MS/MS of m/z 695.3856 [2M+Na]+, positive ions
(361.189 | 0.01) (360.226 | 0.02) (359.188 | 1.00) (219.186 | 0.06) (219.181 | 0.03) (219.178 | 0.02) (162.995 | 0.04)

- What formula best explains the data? C17H28N4OS
- PRECURSOR_FORMULA: C34H56N8NaO2S2+
- Tentative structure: O=C(NCc1cscn1)NC1CCN(CC2CCCCC2)CC1
- MS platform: Bruker timsTOF Pro 2
- Energy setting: 40 eV
- CCS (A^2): 282.0
